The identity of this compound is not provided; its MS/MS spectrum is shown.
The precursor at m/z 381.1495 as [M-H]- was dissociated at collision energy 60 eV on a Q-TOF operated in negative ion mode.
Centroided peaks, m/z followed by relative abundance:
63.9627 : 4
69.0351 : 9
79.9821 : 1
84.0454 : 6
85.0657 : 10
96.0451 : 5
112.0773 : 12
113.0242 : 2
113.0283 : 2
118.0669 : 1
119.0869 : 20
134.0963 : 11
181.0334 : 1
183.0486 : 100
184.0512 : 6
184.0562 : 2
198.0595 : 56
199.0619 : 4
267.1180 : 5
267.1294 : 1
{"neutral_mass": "382.1562", "precursor_ion": "C18H25N2O5S-", "fragments": "267.1180 C13H19N2O2S-; 198.0595 C9H12NO2S-; 183.0486 C9H11O2S-; 134.0963 C9H12N-; 119.0869 C9H11-; 112.0773 C6H10NO-; 84.0454 C4H6NO-; 69.0351 C4H5O-", "formula": "C18H26N2O5S", "rdbe": "7", "groups": "carboxylic acid, amide, sulfonamide, benzene ring, piperazine", "smiles": "CC(C)c1ccc(S(=O)(=O)N2CCN(C(=O)CCCC(=O)O)CC2)cc1", "name": "5-oxo-5-{4-[4-(propan-2-yl)benzenesulfonyl]piperazin-1-yl}pentanoic acid"}
